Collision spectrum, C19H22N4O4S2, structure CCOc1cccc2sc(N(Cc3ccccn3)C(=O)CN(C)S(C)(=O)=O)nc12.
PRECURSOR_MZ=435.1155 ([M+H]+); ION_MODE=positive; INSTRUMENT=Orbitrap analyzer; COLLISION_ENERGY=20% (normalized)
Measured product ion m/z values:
109.0445 18
122.0266 4 C3H8NO2S+
261.1230 3
269.0742 5 C15H13N2OS+
286.1009 100 C15H16N3OS+
298.1010 20 C16H16N3OS+
326.0958 2 C17H16N3O2S+
339.1497 2
355.1220 10 C18H19N4O2S+
356.1298 9 C18H20N4O2S+
435.1151 33 C19H23N4O4S2+
